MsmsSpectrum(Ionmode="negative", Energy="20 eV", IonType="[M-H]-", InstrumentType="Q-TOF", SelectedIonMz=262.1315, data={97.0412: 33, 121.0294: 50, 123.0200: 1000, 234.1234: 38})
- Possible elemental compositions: C12H17N5O2 (+2.1 ppm), C12H25NOS2 (+3.9 ppm), C11H22ClN3O2 (-4.9 ppm), C7H18ClN9 (+5.3 ppm); 8 CHNOPSFCl formulas within 10 ppm
- What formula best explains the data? C12H17N5O2
- What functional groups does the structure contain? amide
- Tentative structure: NC(=O)Cn1cc(C(=O)NCC2(C3CC3)CC2)nn1
